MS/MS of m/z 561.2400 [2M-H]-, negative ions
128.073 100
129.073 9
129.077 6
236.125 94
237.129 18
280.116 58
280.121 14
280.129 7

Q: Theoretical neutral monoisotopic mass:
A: 281.1239
Q: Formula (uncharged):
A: C12H18F3NO3
Q: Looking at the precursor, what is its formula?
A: C24H35F6N2O6-
Q: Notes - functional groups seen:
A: carboxylic acid; amide; pyrrolidine; trifluoromethyl
Q: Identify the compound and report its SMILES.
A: C1CCC(CC(=O)O)N1C(=O)CC(C)(C)C(F)(F)F
Q: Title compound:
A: 2-[1-(4,4,4-trifluoro-3,3-dimethylbutanoyl)pyrrolidin-2-yl]acetic acid
Q: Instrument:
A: Bruker timsTOF Pro 2
Q: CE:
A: 40 eV
Q: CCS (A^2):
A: 226.9
